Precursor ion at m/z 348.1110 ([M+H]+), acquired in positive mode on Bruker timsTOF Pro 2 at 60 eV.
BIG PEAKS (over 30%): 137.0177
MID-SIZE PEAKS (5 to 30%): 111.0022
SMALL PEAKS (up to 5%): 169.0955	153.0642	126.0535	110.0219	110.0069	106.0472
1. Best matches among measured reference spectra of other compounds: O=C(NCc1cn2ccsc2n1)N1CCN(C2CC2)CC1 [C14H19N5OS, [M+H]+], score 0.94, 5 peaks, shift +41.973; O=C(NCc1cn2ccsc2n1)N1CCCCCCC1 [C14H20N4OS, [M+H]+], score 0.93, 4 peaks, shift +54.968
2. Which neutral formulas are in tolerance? C16H10FN9 (-1.7 ppm), C13H16F3N5OS (+2.8 ppm), C10H23ClFN5OS2 (+5.9 ppm), C15H19F2NO4S (+9.9 ppm); 80 CHNOPSFCl formulas within 10 ppm
3. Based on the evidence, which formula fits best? C13H16F3N5OS
4. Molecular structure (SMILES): O=C(NCc1cn2ccsc2n1)N1CCN(CC(F)(F)F)CC1
